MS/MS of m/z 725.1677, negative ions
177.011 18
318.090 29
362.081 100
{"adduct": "[2M-H]-", "formula": "C18H18ClNO5", "fragments": "362.081 C18H17ClNO5-; 318.090 C17H17ClNO3-; 177.011 C10H6ClO-", "smiles": "O=C(O)CN(C(=O)c1ccc(-c2ccccc2Cl)o1)C1CCOCC1", "instrument": "Bruker timsTOF Pro 2", "collision_energy": "stepped 20/40/60 eV", "ccs": "253.4"}
